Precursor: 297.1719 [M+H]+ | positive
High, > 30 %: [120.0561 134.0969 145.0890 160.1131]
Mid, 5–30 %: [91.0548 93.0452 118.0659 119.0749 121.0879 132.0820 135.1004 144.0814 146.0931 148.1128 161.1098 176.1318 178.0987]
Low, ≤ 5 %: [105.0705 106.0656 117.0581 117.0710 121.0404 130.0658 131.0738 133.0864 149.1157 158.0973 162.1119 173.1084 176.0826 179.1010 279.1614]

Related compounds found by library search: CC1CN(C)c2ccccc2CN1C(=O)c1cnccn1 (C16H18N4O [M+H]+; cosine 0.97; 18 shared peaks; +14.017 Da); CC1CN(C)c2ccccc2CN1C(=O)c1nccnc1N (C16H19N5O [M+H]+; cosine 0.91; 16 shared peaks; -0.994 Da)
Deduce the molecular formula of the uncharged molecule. C17H20N4O
Informative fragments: 91.0548 = benzyl/tropylium
Groups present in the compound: amide; aniline nitrogen; benzene ring
Connectivity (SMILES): Cc1cnc(C(=O)N2Cc3ccccc3N(C)CC2C)cn1
What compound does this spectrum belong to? 1,3-dimethyl-4-(5-methylpyrazine-2-carbonyl)-2,3,4,5-tetrahydro-1H-1,4-benzodiazepine
Instrument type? Bruker timsTOF Pro 2
Energy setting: 40 eV
CCS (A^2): 168.5
